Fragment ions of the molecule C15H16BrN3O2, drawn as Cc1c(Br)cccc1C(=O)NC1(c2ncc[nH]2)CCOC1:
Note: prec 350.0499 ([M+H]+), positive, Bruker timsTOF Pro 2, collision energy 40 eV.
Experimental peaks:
<mass>69.046 81.046 90.048 92.064 95.061 108.069 109.041 109.077 119.062 137.072 142.068 168.966 170.981 196.960 213.987</mass>
<rel>0.03 0.05 0.05 0.03 0.04 0.08 0.09 0.34 0.03 0.33 0.03 0.65 0.06 1.00 0.02</rel>
